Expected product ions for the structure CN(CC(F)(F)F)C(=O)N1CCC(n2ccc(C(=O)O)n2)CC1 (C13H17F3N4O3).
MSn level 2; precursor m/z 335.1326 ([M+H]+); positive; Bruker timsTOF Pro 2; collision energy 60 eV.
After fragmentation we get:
204.0780  2% / 140.0325  76% [C4H5F3NO+] / 125.0350  3% [C5H5N2O2+] / 121.0398  5% [C6H5N2O+] / 110.0600  3% [C6H8NO+] / 106.0652  2% [C7H8N+] / 95.0246  51% / 90.0354  100%
